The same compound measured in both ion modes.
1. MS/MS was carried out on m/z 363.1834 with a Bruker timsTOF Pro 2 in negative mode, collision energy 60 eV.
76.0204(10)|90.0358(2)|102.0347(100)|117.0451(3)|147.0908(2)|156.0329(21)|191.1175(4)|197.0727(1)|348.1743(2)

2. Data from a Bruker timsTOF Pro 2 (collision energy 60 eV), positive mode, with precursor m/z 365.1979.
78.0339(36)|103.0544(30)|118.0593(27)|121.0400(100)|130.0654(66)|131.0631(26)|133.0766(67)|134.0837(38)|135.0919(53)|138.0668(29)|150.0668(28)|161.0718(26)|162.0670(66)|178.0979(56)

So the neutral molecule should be 364.1907 from 363.1834 as [M-H]-, 364.1906 from 365.1979 as [M+H]+.
Formula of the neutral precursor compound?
C21H24N4O2
Peak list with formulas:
from the [M-H]- precursor, 191.1175 C11H15N2O-, 156.0329 C9H4N2O-, 102.0347 C7H4N-, 76.0204 C5H2N-
SMILES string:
CC1CN(c2ccc(C(=O)NC(C)c3ccc(C#N)cc3)cn2)CC(C)O1
